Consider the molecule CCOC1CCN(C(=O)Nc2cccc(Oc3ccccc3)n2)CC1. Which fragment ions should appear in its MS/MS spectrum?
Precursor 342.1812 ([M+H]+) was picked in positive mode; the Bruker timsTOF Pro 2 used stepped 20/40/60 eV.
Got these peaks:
m/e;rel_int
77.0389;0.05
84.0810;0.20
91.0298;0.06
119.0247;0.07
130.1237;0.18
170.0608;0.23
213.0666;1.00
342.1822;0.52
CCS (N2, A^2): 188.1
